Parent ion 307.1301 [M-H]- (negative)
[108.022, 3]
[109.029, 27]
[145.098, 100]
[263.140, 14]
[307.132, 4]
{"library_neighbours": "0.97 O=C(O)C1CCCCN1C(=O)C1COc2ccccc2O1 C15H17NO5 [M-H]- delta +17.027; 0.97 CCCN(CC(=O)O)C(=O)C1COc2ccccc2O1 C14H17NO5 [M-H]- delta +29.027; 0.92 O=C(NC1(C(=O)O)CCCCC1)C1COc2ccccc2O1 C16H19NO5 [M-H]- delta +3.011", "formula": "C15H20N2O5", "precursor_ion": "C15H19N2O5-", "fragments": "263.140 C14H19N2O3-; 145.098 C6H13N2O2-; 109.029 C6H5O2-", "neutral_losses": "CO2 (carbon dioxide) to 263.140", "smiles": "CN(C)CCN(CC(=O)O)C(=O)C1COc2ccccc2O1", "instrument": "Bruker timsTOF Pro 2", "collision_energy": "20 eV", "ccs": "188.9"}
